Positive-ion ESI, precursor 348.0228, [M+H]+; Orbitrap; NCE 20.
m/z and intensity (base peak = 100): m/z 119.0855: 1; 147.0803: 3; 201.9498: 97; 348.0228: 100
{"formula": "C16H14BrNO3", "fragments": "201.9498 C6H5BrNO2+, 147.0803 C10H11O+", "rdbe": "10", "smiles": "Cc1ccc(C(=O)C(C)OC(=O)c2ccc(Br)cn2)cc1", "name": "1-(4-methylphenyl)-1-oxopropan-2-yl 5-bromopyridine-2-carboxylate"}
